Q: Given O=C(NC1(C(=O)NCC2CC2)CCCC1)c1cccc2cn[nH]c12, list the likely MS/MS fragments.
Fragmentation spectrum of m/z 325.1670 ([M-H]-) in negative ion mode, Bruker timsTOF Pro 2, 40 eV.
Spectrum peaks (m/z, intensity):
117.0460 [100]
128.0722 [41]
142.0412 [50]
160.0518 [28]
207.1141 [27]
226.0977 [9]
307.1572 [38]
325.1691 [20]
Ion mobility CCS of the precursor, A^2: 179.7
